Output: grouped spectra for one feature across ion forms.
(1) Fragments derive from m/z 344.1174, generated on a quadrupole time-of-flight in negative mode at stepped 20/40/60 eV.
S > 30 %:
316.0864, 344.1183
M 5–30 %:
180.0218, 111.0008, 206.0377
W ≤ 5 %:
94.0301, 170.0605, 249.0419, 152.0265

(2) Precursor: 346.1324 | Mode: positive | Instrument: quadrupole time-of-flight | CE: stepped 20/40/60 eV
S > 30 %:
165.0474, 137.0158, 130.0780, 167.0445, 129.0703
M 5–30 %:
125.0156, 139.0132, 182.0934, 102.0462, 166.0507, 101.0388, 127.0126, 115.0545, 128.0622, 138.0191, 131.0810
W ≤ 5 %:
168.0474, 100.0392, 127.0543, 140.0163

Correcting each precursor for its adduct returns 345.1247 from 344.1174 as [M-H]-; 345.1251 from 346.1324 as [M+H]+.
What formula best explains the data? C18H20ClN3O2
What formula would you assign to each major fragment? from the [M-H]- precursor, 316.0864 C16H15ClN3O2-; 206.0377 C11H9ClNO-; 180.0218 C9H7ClNO-; 111.0008 C6H4Cl-; 94.0301 C5H4NO-
Propose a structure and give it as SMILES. O=C(CCc1nc(C2CC2)no1)NC1(c2ccc(Cl)cc2)CCC1
